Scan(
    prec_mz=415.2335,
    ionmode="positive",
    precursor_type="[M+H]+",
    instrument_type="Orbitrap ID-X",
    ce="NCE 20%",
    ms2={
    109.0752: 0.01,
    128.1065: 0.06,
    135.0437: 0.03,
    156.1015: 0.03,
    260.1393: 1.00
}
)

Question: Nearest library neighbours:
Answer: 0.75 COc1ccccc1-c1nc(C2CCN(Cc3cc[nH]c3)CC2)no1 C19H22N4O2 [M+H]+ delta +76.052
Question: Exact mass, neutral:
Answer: 414.2267
Question: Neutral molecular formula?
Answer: C22H30N4O4
Question: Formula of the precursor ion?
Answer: C22H31N4O4+
Question: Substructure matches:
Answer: amide, methoxy, benzene ring, piperidine
Question: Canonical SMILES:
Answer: C1CN(C(=O)C(NC(C)=O)C(C)CC)CCC1c1noc(-c2ccccc2OC)n1
